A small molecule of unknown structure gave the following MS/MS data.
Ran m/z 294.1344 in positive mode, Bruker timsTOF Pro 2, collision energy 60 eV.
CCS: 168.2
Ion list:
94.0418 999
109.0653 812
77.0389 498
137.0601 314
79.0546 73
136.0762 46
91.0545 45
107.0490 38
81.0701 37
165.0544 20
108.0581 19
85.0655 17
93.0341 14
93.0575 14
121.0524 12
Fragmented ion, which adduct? [M+H]+. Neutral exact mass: 293.1263. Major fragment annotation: 109.0653 C7H9O+, 94.0418 C6H6O+, 77.0389 C6H5+. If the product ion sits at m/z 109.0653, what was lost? C8H11NO4. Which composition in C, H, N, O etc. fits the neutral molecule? C15H19NO5. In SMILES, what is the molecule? COc1ccc(C(NC(=O)C2CCCOC2)C(=O)O)cc1. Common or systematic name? 2-(4-methoxyphenyl)-2-[(oxan-3-yl)formamido]acetic acid.
